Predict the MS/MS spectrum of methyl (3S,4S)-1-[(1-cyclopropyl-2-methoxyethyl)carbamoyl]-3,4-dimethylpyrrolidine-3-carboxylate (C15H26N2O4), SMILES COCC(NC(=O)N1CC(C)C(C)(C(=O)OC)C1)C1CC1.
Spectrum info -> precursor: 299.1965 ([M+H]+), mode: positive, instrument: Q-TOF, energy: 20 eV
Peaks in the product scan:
67.055:4 98.097:4 99.081:5 126.092:5 156.102:100 158.118:46 169.098:3 184.097:48 201.124:63 267.171:19 299.197:67
CCS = 173.2
